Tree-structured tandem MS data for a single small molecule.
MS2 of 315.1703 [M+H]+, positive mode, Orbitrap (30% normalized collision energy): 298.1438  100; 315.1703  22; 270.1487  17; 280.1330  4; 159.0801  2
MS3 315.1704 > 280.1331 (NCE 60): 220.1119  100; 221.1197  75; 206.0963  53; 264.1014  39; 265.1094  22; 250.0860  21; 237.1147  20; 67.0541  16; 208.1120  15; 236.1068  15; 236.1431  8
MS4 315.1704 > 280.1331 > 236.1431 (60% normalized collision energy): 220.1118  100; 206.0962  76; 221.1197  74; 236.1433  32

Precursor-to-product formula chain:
C18H23N2O3+ -(H5NO)-> C18H18NO2+ -(CO2)-> C17H18N+
Q: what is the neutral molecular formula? C18H22N2O3. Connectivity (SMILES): Cc1ccc2c(CN3CCC(C(N)=O)CC3)cc(=O)oc2c1C. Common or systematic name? 1-[(7,8-dimethyl-2-oxochromen-4-yl)methyl]piperidine-4-carboxamide.
